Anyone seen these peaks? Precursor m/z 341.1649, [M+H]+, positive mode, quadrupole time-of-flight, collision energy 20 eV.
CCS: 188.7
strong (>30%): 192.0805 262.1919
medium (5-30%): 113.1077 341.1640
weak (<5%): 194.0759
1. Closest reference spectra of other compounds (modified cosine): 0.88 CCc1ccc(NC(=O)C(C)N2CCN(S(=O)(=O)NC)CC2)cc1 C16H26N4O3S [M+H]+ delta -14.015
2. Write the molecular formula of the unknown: C15H24N4O3S
3. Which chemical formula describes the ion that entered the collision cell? C15H25N4O3S+
4. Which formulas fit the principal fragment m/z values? 262.1919 C15H24N3O+; 113.1077 C6H13N2+
5. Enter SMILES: O=S(N)(=O)N1CCN(C(C)C(=O)Nc2ccc(C)c(C)c2)CC1
